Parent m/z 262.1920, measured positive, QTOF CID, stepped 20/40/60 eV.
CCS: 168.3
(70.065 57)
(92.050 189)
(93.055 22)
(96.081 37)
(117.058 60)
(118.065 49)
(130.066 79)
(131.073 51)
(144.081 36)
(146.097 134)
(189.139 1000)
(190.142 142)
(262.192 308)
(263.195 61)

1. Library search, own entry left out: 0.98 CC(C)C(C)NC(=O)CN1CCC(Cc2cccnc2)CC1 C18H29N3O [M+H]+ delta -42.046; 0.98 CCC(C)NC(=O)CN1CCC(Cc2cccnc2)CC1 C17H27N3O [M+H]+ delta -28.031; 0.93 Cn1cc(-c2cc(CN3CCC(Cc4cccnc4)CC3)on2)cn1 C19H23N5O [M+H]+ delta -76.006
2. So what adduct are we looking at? [M+H]+
3. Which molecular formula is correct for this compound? C15H23N3O
4. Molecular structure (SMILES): CN(C)C(=O)CN1CCC(Cc2cccnc2)CC1
